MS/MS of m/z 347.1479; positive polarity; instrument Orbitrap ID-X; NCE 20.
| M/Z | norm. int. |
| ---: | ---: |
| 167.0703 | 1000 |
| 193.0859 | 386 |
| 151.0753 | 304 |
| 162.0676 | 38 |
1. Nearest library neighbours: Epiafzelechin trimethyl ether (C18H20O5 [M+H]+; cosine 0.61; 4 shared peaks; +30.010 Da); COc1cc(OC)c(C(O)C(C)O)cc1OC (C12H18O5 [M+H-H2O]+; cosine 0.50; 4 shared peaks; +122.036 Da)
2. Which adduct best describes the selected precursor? [M+H]+
3. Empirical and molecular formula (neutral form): C19H22O6
4. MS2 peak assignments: 193.0859 C11H13O3+; 167.0703 C9H11O3+; 151.0753 C9H11O2+
5. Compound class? Flavonoids / Flavans
6. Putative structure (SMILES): COc1cc(OC)c2c(c1)OC(c1ccc(OC)c(OC)c1)C(O)C2
7. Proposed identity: Catechin tetramethylether
